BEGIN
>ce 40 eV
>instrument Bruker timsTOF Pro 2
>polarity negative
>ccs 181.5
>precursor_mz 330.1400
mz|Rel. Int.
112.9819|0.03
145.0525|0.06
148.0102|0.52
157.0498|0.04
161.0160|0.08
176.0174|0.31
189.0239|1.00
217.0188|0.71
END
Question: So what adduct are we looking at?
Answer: [M-H]-
Question: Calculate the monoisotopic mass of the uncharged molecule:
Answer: 331.1467
Question: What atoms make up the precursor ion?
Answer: C16H20N5OS-
Question: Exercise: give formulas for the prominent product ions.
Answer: 217.0188 C9H5N4OS-, 189.0239 C8H5N4S-, 145.0525 C7H5N4-
Question: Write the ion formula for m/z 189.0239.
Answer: C8H5N4S-
Question: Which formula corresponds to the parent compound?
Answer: C16H21N5OS
Question: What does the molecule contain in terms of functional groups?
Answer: amide; thioether; pyridine; piperidine
Question: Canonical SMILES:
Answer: CC1CCCC(C)N1C(=O)CSc1n[nH]c(-c2ccccn2)n1
Question: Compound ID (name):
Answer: 1-(2,6-dimethylpiperidin-1-yl)-2-{[5-(pyridin-2-yl)-1H-1,2,4-triazol-3-yl]sulfanyl}ethan-1-one
